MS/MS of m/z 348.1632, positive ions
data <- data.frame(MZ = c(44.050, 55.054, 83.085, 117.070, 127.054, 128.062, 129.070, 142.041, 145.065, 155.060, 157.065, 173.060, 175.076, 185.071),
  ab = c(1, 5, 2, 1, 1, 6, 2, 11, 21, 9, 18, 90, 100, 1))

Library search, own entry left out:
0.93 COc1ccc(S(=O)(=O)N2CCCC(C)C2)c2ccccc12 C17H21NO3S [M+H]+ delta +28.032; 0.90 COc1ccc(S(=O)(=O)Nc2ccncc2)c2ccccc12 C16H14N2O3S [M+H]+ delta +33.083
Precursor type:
[M+H]+
Formulas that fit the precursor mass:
C19H25NO3S (+1.2 ppm), C19H23ClFN3 (-1.5 ppm), C14H26ClN5OS (+3.6 ppm), C20H18FN5 (+3.7 ppm), C15H24F2N3O2P (-4.3 ppm); 25 CHNOPSFCl formulas within 5 ppm
Anyone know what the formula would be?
C19H25NO3S
What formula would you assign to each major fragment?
157.065 C11H9O+, 145.065 C10H9O+, 142.041 C10H6O+
Which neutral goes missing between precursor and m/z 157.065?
C8H17NO2S
Degree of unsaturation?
8
What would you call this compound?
N-cyclohexyl-N-ethyl-4-methoxynaphthalene-1-sulfonamide
Resolved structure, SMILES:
CCN(C1CCCCC1)S(=O)(=O)c1ccc(OC)c2ccccc12
Instrument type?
Orbitrap ID-X
Energy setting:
60% (normalized)
